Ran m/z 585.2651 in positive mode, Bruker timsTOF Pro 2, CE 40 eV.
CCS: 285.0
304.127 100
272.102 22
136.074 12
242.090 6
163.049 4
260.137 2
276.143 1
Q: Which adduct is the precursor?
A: [2M+Na]+
Q: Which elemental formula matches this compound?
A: C13H19N3O4
Q: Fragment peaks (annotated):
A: 304.127 C13H19N3NaO4+, 242.090 C11H13N3NaO2+, 136.074 C6H11NNaO+
Q: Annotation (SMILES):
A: COCC1(C(=O)O)CCCN1C(=O)c1cn(C)nc1C
